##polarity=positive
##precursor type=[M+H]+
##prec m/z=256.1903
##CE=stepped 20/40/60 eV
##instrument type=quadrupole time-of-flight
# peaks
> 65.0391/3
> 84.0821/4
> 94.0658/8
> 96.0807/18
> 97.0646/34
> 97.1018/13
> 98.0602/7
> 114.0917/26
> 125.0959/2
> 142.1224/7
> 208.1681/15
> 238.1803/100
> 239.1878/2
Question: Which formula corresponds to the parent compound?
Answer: C14H25NO3
Question: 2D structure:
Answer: O=C(CC1CCCCC1)NCC1(O)CCOCC1
Question: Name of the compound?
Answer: 2-cyclohexyl-N-[(4-hydroxyoxan-4-yl)methyl]acetamide
